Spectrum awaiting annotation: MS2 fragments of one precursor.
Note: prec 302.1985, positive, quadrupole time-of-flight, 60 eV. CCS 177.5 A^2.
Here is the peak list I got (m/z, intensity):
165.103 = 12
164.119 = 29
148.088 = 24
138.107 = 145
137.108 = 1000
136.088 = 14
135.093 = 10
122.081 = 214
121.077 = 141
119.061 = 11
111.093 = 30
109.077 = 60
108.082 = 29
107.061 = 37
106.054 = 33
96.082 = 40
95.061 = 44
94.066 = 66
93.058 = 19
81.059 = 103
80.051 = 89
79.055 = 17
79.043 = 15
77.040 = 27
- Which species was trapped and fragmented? [M+H]+
- Predicted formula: C16H23N5O
- Proposed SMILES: Cc1nn(C)c(C)c1C(C)C(=O)Nc1ccc(N(C)C)cn1
